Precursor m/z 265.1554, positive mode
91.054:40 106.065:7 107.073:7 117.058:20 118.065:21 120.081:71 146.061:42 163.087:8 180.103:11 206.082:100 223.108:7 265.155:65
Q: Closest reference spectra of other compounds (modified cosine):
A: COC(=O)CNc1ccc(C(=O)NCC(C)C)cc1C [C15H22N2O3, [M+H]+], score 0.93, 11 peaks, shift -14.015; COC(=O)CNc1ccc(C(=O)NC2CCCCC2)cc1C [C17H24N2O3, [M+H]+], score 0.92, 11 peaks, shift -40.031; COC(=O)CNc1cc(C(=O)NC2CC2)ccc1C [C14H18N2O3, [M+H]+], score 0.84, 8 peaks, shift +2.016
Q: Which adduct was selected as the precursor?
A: [M+H]+
Q: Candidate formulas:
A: C7H20N8OS (+0.2 ppm), C14H20N2O3 (+2.8 ppm), C13H25ClO3 (-4.2 ppm); 13 CHNOPSFCl formulas within 10 ppm
Q: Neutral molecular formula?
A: C14H20N2O3
Q: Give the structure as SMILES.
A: COC(=O)CNc1ccc(C(=O)NC(C)C)cc1C
Q: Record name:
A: methyl 2-({2-methyl-4-[(propan-2-yl)carbamoyl]phenyl}amino)acetate
Q: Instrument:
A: Bruker timsTOF Pro 2
Q: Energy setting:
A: stepped 20/40/60 eV
Q: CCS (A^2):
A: 166.8
